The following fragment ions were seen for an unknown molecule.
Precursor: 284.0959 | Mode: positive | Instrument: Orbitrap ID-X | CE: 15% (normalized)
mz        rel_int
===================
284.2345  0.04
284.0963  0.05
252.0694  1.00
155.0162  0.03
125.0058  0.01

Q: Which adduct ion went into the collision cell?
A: [M+H]+
Q: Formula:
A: C13H17NO4S
Q: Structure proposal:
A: COCc1ccsc1C(=O)N1CCCC(C(=O)O)C1
